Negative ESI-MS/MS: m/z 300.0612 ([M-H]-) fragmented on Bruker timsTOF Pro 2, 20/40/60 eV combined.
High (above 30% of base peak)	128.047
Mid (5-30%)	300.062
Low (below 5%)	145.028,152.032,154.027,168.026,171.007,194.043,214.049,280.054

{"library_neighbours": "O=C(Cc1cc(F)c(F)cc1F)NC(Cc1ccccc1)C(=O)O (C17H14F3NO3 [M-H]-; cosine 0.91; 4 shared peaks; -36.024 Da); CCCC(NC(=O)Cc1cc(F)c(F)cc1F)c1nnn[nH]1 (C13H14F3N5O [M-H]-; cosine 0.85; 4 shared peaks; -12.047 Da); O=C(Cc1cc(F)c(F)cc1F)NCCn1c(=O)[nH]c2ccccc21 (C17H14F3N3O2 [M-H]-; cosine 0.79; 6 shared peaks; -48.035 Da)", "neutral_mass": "301.0674", "candidate_formulas": "C13H14F2NO3P (+1.8 ppm), C12H10F3N3O3 (+3.5 ppm), C11H12FN3O6 (-8.4 ppm), C7H8F5N7O (-8.5 ppm), C7H13F2N5O4S (+9.4 ppm); 48 CHNOPSFCl formulas within 10 ppm", "formula": "C12H10F3N3O3", "precursor_ion": "C12H9F3N3O3-", "fragments": "145.028 C7H4F3-; 128.047 C4H6N3O2-", "smiles": "CC(NC(=O)Cc1cc(F)c(F)cc1F)c1noc(O)n1"}
